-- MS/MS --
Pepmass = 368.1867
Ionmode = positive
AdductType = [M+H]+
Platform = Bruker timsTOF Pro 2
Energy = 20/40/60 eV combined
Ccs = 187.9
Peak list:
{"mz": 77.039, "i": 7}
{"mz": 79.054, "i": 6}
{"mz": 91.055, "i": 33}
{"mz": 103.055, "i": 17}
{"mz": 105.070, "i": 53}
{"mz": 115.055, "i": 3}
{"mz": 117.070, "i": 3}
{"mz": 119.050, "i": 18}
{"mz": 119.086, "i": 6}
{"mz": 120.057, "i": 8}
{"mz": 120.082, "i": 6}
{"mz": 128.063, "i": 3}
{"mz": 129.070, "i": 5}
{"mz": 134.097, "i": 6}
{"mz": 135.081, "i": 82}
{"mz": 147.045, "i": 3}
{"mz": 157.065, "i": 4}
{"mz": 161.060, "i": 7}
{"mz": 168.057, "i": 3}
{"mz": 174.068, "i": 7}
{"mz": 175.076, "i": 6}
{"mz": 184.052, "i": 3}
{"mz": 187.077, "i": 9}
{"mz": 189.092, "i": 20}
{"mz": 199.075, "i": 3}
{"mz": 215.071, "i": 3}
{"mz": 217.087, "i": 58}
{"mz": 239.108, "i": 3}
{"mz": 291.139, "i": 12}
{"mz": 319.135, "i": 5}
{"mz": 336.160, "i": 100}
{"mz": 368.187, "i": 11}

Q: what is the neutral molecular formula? C22H25NO4
Enter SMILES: COCc1ccc(CNC(=O)C2CC23CCOc2ccc(OC)cc23)cc1
